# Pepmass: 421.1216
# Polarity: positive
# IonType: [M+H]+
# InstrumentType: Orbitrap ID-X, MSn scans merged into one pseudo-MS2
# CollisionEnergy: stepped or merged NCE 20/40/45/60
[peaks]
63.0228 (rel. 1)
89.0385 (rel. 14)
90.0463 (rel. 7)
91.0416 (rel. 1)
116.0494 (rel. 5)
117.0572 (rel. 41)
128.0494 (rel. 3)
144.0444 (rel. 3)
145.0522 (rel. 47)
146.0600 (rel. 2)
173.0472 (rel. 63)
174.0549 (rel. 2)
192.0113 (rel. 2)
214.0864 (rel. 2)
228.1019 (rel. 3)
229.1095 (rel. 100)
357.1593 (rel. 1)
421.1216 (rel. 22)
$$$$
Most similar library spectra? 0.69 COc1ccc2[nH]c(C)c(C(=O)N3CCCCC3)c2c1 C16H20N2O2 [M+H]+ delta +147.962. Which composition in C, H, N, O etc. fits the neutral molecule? C23H20N2O4S. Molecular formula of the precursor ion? C23H21N2O4S+. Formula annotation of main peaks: 229.1095 C14H15NO2+; 173.0472 C10H7NO2+; 145.0522 C9H7NO+; 117.0572 C8H7N+; 89.0385 C7H5+. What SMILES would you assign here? CC1(C)CC(=O)c2c(oc3ccc(NS(=O)(=O)c4cccc5cccnc45)cc23)C1.
